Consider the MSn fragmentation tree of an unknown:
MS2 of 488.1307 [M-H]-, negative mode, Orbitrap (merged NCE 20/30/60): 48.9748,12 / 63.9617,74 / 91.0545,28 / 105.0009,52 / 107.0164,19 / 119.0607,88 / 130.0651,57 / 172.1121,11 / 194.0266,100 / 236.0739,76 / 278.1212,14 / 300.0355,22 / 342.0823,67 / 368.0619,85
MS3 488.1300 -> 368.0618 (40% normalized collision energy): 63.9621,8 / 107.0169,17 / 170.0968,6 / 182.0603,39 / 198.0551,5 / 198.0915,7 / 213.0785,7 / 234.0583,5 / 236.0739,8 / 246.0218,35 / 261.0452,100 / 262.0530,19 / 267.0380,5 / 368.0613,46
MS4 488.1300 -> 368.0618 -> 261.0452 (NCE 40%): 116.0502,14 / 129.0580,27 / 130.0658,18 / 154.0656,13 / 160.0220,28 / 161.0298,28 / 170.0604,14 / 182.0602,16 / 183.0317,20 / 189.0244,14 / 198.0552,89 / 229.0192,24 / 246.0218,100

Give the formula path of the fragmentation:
C23H26N3O5S2- -(C7H8N2)-> C16H18NO5S2- -(C3H7O2S)-> C13H11NO3S-
Q: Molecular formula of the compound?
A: C23H27N3O5S2
Q: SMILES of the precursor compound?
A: CCCS(=O)(=O)c1c(S(=O)(=O)CCC)c2c(C)cccn2c1C(=O)NN=Cc1ccccc1
